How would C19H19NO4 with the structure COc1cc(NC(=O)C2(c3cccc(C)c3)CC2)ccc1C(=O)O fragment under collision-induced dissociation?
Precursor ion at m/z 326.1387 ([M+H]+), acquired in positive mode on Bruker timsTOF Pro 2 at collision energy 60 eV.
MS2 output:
mz,intensity,formula
91.055,100,C7H7+
103.055,5,C8H7+
105.071,3,C8H9+
115.055,42,C9H7+
116.063,70,C9H8+
127.054,2,C10H7+
128.063,9,C10H8+
129.071,24,C10H9+
131.086,51,C10H11+
162.056,2,C9H8NO2+
